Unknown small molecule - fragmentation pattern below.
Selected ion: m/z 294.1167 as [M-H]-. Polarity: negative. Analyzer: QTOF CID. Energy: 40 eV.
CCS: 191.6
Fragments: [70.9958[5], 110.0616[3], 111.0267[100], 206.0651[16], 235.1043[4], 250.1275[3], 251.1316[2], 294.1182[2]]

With [M-H]- as the ion type, we get M = 294.1167 + 1.0073 = 295.1240.
Of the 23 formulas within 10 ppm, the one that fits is C15H21NO3S (-0.8 ppm, RDBE 6).
Interpreting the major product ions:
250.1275 C14H20NOS-, loss of carbon dioxide (CO2)
235.1043 C13H17NOS-, loss of C2H3O2
206.0651 C11H12NOS-, loss of C4H8O2
111.0267 C6H7S-, loss of C9H13NO3
Fragment-to-structure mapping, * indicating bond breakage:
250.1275 *CCC1CCCN(C(=O)c2csc(C)c2C)C1
235.1043 *CC1CCCN(C(=O)c2csc(C)c2C)C1
111.0267 *c1csc(C)c1C
Conclusion: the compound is Cc1scc(C(=O)N2CCCC(CCC(=O)O)C2)c1C, formula C15H21NO3S.
